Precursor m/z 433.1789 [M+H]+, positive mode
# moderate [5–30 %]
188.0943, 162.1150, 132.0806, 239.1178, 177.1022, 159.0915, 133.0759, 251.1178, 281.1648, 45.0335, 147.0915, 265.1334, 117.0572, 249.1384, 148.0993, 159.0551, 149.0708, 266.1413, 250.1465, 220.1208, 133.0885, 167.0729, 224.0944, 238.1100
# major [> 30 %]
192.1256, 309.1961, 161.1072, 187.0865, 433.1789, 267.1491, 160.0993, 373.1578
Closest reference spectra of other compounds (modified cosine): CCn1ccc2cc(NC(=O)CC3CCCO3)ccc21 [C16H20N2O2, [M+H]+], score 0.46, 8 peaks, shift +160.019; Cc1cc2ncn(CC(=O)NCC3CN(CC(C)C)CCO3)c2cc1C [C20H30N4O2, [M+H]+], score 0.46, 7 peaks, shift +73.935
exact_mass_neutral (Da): 432.1719
Possible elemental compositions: C22H28N2O5S (-0.6 ppm), C18H24F4N6S (-0.7 ppm), C22H26ClFN4O2 (-2.8 ppm), C18H35F2O3PS2 (-3.9 ppm), C24H30Cl2N2O (-4.4 ppm); 94 CHNOPSFCl formulas within 5 ppm
What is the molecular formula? C22H28N2O5S
What's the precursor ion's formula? C22H29N2O5S+
Detected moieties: amide, methoxy, aniline nitrogen, sulfonamide, benzene ring
Proposed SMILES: CCCOc1ccc(S(=O)(=O)Nc2ccc3c(c2)N(C(=O)COC)CCC3)cc1C
Instrument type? Orbitrap ID-X, MSn scans merged into one pseudo-MS2
Collision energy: merged NCE 20/30/40/60
